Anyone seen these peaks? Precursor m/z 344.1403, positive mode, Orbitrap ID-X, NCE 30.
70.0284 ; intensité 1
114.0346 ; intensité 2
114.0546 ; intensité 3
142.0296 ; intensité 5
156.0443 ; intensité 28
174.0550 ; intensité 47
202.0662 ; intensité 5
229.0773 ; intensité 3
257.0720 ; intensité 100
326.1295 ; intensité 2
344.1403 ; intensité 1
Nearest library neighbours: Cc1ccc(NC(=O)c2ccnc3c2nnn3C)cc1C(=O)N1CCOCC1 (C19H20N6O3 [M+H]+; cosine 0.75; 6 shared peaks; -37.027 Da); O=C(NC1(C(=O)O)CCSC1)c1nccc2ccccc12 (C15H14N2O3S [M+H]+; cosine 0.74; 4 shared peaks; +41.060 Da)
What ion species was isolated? [M+H]+
Which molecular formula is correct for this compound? C18H18FN3O3
Note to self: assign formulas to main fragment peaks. 257.0720 C14H10FN2O2+, 174.0550 C10H8NO2+, 156.0443 C10H6NO+
Which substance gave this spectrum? 5-fluoro-N-[4-methyl-3-(morpholine-4-carbonyl)phenyl]pyridine-2-carboxamide
Enter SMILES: Cc1ccc(NC(=O)c2ccc(F)cn2)cc1C(=O)N1CCOCC1
